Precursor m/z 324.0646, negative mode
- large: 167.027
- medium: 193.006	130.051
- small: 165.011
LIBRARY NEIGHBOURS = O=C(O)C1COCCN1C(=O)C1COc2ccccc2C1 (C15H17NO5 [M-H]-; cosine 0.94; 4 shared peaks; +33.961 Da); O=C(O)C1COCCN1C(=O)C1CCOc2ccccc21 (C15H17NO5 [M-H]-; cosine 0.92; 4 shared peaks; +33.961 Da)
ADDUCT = [M-H]-
CANDIDATE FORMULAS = C15H16ClNO5 (+0.5 ppm), C13H15ClF3NO3 (+8.1 ppm), C9H14ClF2N7S (+9.5 ppm); 76 CHNOPSFCl formulas within 10 ppm
FORMULA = C15H16ClNO5
PRECURSOR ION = C15H15ClNO5-
SMILES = O=C(O)C1COCCN1C(=O)C1COc2ccc(Cl)cc2C1
INSTRUMENT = Bruker timsTOF Pro 2
COLLISION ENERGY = 40 eV
CCS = 176.9
